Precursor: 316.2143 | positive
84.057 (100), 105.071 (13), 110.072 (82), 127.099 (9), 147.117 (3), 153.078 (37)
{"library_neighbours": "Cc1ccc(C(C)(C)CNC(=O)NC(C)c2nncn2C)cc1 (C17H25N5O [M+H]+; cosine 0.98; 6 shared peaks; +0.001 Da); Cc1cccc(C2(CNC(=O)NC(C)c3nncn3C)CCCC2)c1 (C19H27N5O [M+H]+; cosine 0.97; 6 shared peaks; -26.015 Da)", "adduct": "[M+H]+", "formula": "C17H25N5O", "fragments": "153.078 C6H9N4O+; 110.072 C5H8N3+; 84.057 C3H6N3+", "groups": "urea, benzene ring", "smiles": "Cc1cccc(C(C)(C)CNC(=O)NC(C)c2nncn2C)c1", "name": "1-[2-methyl-2-(3-methylphenyl)propyl]-3-[1-(4-methyl-4H-1,2,4-triazol-3-yl)ethyl]urea", "instrument": "Bruker timsTOF Pro 2", "collision_energy": "40 eV", "ccs": "172.9"}
